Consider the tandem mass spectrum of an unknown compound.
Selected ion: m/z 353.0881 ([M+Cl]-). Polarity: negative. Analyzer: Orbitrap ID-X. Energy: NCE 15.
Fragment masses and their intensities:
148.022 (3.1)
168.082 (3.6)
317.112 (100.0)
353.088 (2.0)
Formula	C20H18N2S
Smiles	S=C(NCc1ccccc1)Nc1ccc(-c2ccccc2)cc1
